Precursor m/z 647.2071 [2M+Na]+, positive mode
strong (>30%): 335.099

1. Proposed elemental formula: C15H15F3N2O2
2. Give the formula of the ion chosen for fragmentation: C30H30F6N4NaO4+
3. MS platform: Bruker timsTOF Pro 2
4. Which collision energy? 20 eV
5. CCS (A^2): 248.9
